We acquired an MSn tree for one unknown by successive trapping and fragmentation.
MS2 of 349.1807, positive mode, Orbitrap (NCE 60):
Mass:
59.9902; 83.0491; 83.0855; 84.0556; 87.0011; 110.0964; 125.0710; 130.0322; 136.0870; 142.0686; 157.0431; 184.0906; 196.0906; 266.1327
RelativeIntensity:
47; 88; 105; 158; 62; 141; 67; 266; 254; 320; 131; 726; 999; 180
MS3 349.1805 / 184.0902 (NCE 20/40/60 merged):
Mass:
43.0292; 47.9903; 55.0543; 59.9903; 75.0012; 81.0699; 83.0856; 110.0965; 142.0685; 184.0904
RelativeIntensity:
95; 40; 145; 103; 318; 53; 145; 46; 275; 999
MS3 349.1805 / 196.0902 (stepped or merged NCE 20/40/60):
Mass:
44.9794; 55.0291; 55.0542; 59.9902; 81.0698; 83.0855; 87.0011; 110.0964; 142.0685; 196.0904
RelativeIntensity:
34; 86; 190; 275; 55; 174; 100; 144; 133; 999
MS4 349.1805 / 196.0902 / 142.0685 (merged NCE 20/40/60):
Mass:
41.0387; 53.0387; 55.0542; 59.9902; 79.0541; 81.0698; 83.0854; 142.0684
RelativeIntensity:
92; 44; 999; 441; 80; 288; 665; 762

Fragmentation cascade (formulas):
C16H25N6OS+, minus C8H11N3O gives C8H14N3S+
C16H25N6OS+, minus C7H11N3O gives C9H14N3S+, minus C2H2N2 gives C7H12NS+
1. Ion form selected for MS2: [M+H]+
2. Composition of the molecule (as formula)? C16H24N6OS
3. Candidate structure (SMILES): Cn1ncnc1C1(O)CCN(c2nc(C3CCCCC3)ns2)CC1
